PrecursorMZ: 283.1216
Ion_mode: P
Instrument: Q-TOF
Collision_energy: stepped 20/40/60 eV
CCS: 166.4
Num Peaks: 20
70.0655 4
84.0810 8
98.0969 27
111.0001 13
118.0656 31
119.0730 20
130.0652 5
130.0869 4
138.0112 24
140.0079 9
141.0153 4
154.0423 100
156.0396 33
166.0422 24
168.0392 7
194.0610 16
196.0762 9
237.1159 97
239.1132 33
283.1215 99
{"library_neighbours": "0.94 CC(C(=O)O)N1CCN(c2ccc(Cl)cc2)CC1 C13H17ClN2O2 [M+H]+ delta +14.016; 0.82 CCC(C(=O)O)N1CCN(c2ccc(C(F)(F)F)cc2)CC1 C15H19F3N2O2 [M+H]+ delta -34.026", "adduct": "[M+H]+", "neutral_mass": "282.1135", "formula": "C14H19ClN2O2", "fragments": "237.1159 C13H18ClN2+, 154.0423 C8H9ClN+, 138.0112 C7H5ClN+, 118.0656 C8H8N+, 98.0969 C6H12N+", "smiles": "CCC(C(=O)O)N1CCN(c2ccc(Cl)cc2)CC1", "name": "2-[4-(4-chlorophenyl)piperazin-1-yl]butanoic acid"}
